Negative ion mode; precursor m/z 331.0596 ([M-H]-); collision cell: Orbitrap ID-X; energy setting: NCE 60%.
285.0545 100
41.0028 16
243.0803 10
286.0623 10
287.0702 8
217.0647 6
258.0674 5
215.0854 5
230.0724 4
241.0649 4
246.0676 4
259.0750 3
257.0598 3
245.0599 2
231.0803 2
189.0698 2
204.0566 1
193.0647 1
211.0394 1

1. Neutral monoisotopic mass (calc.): 332.0685
2. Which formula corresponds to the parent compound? C20H12O5
3. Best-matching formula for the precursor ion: C20H11O5-
4. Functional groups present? lactone, phenol, benzene ring
5. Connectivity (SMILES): O=C1OC2(c3ccc(O)cc3Oc3cc(O)ccc32)c2ccccc21
6. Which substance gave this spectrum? fluorescein
